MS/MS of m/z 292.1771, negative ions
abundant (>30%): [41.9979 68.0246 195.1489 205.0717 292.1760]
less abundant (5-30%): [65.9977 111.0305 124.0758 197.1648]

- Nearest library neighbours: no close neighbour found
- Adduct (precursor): [M-H]-
- Suggest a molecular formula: C14H23N5O2
- Major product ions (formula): 205.0717 C9H9N4O2-, 197.1648 C11H21N2O-, 124.0758 C7H10NO-, 68.0246 C2H2N3-, 41.9979 CNO-
- Unsaturation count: 6
- 2D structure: CC(C)C(C)NC(=O)C1CCN(C(=O)c2cn[nH]n2)CC1
- Instrument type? Orbitrap ID-X
- CE: 45% (normalized)
